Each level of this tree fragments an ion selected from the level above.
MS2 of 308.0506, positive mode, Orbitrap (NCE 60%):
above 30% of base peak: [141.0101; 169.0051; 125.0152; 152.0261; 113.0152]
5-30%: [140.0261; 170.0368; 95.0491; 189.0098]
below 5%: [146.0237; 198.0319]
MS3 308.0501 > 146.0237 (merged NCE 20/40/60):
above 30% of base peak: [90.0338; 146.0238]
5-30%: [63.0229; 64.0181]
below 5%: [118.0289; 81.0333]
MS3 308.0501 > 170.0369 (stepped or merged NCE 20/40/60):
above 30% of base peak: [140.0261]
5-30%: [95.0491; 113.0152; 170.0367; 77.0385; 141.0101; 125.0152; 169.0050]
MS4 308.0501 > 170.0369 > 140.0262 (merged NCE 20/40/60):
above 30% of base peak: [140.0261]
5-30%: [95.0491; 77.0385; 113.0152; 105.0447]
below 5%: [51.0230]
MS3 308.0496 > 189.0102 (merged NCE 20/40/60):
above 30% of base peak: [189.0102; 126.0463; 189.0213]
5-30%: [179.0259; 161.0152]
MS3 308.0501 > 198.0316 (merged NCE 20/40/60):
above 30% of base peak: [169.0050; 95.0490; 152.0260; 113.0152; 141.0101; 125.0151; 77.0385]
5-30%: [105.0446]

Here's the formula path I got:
C15H15ClNO2S+ -(C7H11ClS)-> C8H4NO2+
C15H15ClNO2S+ -(C7H6OS)-> C8H9ClNO+ -(CH2O)-> C7H7ClN+
C15H15ClNO2S+ -(C4H9NOS)-> C11H6ClO+
C15H15ClNO2S+ -(C6H6S)-> C9H9ClNO2+
1. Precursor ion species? [M+H]+
2. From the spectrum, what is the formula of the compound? C15H14ClNO2S
3. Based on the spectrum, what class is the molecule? Organic acids and derivatives > Carboxylic acids and derivatives
4. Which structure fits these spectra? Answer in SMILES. O=C(O)C(c1ccccc1Cl)N1CCc2sccc2C1
5. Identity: clopidogrel carboxylic acid
